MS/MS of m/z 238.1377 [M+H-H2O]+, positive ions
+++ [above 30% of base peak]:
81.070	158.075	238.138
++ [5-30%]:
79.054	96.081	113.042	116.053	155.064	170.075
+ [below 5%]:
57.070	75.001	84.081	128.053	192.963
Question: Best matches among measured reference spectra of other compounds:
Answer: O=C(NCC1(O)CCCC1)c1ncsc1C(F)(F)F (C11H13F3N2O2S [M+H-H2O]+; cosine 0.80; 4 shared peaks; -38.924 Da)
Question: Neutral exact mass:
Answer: 255.1405
Question: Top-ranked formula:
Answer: C12H21N3OS
Question: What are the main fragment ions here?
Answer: 170.075 C7H12N3S+; 158.075 C6H12N3S+; 155.064 C7H11N2S+; 81.070 C6H9+; 79.054 C6H7+
Question: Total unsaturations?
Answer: 4
Question: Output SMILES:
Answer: s1nc(C(C)(C)C)nc1NCC1(O)CCCC1
Question: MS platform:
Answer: Orbitrap ID-X
Question: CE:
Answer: 30% (normalized)
